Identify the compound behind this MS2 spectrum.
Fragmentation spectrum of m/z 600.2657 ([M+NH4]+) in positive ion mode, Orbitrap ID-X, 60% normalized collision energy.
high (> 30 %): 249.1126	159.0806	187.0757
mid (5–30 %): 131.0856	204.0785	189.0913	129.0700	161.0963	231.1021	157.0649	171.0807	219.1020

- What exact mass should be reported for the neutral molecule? 582.2312
- What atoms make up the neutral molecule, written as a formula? C28H38O13
- Degree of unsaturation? 10
- Functional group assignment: phenol; alcohol; methoxy; glycoside; benzene ring
- Assigned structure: COc1cc(C2c3c(cc(OC)c(O)c3OC)CC(COC3OC(CO)C(O)C(O)C3O)C2CO)cc(OC)c1O
